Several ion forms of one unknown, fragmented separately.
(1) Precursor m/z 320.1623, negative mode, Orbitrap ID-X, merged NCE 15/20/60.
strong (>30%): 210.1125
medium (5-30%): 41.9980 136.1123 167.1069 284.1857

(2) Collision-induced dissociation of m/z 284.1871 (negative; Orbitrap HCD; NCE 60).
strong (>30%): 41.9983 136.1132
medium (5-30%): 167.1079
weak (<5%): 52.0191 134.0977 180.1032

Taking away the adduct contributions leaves 285.1929 from 320.1623 as [M+Cl]-, 285.1944 from 284.1871 as [M-H]-.
formula	C15H27NO4
fragments	from the [M+Cl]- precursor, 284.1857 C15H26NO4-, 210.1125 C11H16NO3-, 167.1069 C10H15O2-, 136.1123 C9H14N-, 41.9980 CNO-
smiles	CC(C)(C)OC(=O)NC(CCC1CCCCC1)C(=O)O
